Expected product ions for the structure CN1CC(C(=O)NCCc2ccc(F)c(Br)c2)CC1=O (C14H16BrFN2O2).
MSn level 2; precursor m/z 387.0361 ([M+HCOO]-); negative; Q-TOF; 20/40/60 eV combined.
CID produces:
# Product m/z,rel. int.,annotation
78.9189,35,Br-
124.0395,3,C6H6NO2-
124.0427,4,
134.0424,2,C8H5FN-
136.0558,13,C8H7FN-
141.0651,3,C6H9N2O2-
312.0139,2,
341.0294,100,C14H15BrFN2O2-
